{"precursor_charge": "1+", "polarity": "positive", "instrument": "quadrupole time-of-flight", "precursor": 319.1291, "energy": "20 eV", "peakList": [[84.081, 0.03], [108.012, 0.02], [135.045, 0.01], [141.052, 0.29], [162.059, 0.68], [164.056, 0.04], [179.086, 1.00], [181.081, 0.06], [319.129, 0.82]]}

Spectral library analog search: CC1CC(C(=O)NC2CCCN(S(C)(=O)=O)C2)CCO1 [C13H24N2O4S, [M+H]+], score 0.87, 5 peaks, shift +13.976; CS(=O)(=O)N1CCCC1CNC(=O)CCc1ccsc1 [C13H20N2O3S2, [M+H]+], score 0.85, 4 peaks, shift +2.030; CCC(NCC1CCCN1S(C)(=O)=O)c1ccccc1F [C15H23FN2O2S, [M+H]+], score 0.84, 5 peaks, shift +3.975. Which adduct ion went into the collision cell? [M+H]+. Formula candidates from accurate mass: C14H20F2N2O2S (+1.5 ppm), C19H23ClS (+2.9 ppm), C11H19ClN6O3 (+3.5 ppm), C11H18F4N2O4 (+4.9 ppm), C12H24ClFO6 (-8.6 ppm); 58 CHNOPSFCl formulas within 10 ppm. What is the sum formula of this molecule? C14H20F2N2O2S. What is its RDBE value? 5. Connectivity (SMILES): CC(NCC1CCCN1S(C)(=O)=O)c1cc(F)cc(F)c1.
